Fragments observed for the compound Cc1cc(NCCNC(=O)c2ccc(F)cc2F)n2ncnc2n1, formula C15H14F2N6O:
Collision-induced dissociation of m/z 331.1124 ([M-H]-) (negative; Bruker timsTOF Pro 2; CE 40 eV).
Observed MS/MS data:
83.036 24
93.014 4 C6H2F-
106.039 5
107.037 3
113.021 10 C6H3F2-
148.063 100 C6H6N5-
174.077 3
